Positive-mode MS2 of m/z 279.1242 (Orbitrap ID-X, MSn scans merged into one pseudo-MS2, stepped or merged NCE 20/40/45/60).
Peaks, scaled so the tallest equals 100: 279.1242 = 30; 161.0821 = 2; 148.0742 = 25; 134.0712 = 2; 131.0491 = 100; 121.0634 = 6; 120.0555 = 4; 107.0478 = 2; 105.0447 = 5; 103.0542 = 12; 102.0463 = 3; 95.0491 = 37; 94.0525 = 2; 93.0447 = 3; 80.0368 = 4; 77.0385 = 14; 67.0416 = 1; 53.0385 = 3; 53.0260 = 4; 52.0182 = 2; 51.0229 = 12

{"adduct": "[M+H]+", "formula": "C16H14N4O", "smiles": "Cc1[nH]nc2ncc(NCc3ccc4occc4c3)cc12"}
